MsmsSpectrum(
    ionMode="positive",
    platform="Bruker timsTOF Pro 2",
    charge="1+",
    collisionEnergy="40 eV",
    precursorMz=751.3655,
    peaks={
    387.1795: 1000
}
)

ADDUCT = [2M+Na]+
NEUTRAL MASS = 364.1899
FORMULA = C21H24N4O2
FRAGMENTS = 387.1795 C21H24N4NaO2+
